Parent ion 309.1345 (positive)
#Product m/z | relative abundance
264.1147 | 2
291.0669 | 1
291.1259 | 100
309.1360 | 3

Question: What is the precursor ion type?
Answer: [M+H]+
Question: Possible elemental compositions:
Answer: C13H21FO7 (+0.3 ppm), C17H16N4O2 (-0.3 ppm), C8H18FN8O2P (-0.7 ppm), C10H21F4N2O2P (-1.5 ppm), C10H16N10S (-2.6 ppm); 20 CHNOPSFCl formulas within 5 ppm
Question: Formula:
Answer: C17H16N4O2
Question: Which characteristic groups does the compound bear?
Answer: alcohol, benzene ring, pyridine, pyrimidine
Question: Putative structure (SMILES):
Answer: OC(CNc1ncnc2ncccc12)c1ccc2c(c1)CCO2
Question: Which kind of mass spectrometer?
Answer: Orbitrap ID-X
Question: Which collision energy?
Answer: NCE 20
